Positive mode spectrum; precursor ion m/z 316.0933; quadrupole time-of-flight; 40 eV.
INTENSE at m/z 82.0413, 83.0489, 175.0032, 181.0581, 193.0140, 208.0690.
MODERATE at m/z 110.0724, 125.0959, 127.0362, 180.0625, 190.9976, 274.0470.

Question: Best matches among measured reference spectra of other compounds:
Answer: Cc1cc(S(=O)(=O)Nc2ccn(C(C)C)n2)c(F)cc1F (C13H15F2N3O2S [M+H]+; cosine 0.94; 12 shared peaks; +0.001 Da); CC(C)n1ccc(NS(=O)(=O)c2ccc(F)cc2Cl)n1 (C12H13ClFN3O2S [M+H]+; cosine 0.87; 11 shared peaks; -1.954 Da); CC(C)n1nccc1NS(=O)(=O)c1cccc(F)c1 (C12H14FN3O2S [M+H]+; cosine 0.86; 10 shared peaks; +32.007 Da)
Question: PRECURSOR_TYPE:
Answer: [M+H]+
Question: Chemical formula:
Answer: C13H15F2N3O2S
Question: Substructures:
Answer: sulfonamide; benzene ring; pyrazole; aryl fluoride
Question: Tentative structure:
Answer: Cc1cc(F)c(S(=O)(=O)Nc2ccn(C(C)C)n2)cc1F
